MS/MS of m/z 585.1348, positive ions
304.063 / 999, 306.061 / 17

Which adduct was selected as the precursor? [2M+Na]+. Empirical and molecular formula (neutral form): C13H15NO4S. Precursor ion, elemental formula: C26H30N2NaO8S2+. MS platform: Bruker timsTOF Pro 2. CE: 20 eV. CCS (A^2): 234.6.
